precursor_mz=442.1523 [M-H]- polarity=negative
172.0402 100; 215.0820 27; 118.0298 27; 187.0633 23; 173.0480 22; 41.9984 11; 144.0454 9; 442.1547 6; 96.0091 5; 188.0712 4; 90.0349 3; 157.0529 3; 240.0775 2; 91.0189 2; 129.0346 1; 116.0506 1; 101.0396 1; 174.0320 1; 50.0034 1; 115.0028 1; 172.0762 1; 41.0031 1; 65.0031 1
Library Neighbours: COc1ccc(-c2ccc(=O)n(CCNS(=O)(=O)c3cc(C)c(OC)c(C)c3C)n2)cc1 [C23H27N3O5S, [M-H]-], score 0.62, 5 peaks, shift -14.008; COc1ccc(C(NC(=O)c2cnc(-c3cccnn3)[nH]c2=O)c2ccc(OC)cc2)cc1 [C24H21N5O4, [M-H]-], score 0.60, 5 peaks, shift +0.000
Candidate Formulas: C11H28F3N7O4S2 (-0.1 ppm), C24H21N5O4 (+0.5 ppm), C13H30Cl2F3N7S (-3.8 ppm); 101 CHNOPSFCl formulas within 5 ppm
Formula: C24H21N5O4
Diagnostic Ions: 41.9984 = cyanate
Smiles: COc1ccccc1-c1ccc(=O)n(CC(=O)Nc2ccccc2-c2ccc(=O)n(C)n2)n1
Instrument: Orbitrap ID-X, MSn scans merged into one pseudo-MS2
Collision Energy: stepped or merged NCE 20/30/40/60
